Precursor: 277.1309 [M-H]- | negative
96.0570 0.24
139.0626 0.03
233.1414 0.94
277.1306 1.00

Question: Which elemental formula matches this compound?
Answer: C13H18N4O3
Question: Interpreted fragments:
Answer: 233.1414 C12H17N4O-; 139.0626 C5H7N4O-; 96.0570 C4H6N3-
Question: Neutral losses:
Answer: CO2 (carbon dioxide) to 233.1414
Question: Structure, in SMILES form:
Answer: n1nc(C(=O)N2CCC3(C(=O)O)CCCC23)c(C)n1C
Question: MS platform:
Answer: Bruker timsTOF Pro 2
Question: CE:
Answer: stepped 20/40/60 eV
Question: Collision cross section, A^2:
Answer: 166.3
